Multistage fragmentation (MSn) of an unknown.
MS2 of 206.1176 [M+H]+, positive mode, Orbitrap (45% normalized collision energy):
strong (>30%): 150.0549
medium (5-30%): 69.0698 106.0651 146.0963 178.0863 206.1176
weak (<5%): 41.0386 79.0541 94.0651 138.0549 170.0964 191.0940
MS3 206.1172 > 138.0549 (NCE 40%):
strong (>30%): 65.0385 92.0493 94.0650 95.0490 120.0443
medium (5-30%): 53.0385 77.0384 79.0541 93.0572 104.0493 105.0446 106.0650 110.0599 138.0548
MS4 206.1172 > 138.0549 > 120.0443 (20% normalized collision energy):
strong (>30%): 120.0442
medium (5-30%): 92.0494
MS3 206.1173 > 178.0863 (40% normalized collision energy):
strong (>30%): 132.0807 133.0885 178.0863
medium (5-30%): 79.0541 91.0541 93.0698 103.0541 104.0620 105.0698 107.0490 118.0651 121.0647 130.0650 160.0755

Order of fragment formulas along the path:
C12H16NO2+ -(C5H8)-> C7H8NO2+ -(H2O)-> C7H6NO+
C12H16NO2+ -(C2H4)-> C10H12NO2+
Composition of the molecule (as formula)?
C12H15NO2
Identify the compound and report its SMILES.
C(=O)(O)c1ccc(N2CCCCC2)cc1
